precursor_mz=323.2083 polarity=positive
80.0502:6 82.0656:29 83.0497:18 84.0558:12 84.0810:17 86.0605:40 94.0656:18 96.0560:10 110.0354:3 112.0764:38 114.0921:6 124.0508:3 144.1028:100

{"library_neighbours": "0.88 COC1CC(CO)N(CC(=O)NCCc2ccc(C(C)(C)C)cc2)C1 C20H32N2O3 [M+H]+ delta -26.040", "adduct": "[M+H]+", "candidate_formulas": "C16H26N4O3 (+1.7 ppm), C13H27FN4O4 (-1.9 ppm), C15H30O7 (+5.8 ppm); 18 CHNOPSFCl formulas within 10 ppm", "formula": "C16H26N4O3", "rdbe": "6", "smiles": "COC1CC(CO)N(CC(=O)Nc2ccnn2C2CCCC2)C1", "instrument": "Bruker timsTOF Pro 2", "collision_energy": "60 eV", "ccs": "180.8"}
